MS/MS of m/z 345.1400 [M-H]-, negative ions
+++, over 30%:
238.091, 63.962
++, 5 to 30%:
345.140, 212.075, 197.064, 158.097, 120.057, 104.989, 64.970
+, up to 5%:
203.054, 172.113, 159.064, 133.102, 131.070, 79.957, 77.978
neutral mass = 346.1463
formula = C17H22N4O2S
fragments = 238.091 C12H16NO2S-, 212.075 C10H14NO2S-, 197.064 C10H13O2S-, 133.102 C10H13-, 120.057 C6H6N3-, 104.989 C2H3NO2S-, 64.970 HO2S-, 63.962 O2S-
smiles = Cc1cc(C)c(C)c(S(=O)(=O)NC2CN(c3cnccn3)C2)c1C
instrument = Orbitrap ID-X
collision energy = NCE 45
